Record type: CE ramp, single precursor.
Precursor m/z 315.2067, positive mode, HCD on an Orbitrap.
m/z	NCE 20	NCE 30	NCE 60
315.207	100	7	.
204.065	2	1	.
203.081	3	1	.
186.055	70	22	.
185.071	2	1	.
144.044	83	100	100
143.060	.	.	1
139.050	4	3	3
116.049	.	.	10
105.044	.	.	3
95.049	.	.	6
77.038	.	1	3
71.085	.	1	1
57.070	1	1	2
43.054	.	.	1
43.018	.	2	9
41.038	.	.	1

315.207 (C19H27N2O2+) dominates at low energy and 144.044 (C9H6NO+) at high energy.
adduct: [M+H]+
fragments: 186.055 C11H8NO2+, 144.044 C9H6NO+, 116.049 C8H6N+
formula: C19H26N2O2
smiles: CCCCC(CC)CNC(=O)c1c(-c2ccccc2)noc1C
